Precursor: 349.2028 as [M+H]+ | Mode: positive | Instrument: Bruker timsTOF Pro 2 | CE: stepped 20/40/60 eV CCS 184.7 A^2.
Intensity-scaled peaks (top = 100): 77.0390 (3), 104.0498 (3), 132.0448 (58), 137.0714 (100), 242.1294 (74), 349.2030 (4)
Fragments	242.1294 C14H16N3O+; 137.0714 C7H9N2O+; 132.0448 C8H6NO+
Formula	C21H24N4O
Smiles	Cc1nn(C)c(C)c1C(=O)Nc1ccccc1CN(C)c1ccccc1
